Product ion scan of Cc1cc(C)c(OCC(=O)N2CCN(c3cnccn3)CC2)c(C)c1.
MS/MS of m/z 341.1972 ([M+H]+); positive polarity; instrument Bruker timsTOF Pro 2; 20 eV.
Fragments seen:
341.1981, 100%; 177.0915, 31%; 149.0966, 23%; 165.1140, 11%;
206.1163, 10%; 121.0637, 9%; 177.1135, 8%; 207.1237, 7%;
120.0559, 6%; 163.0979, 6%; 178.0994, 6%; 205.1087, 3%
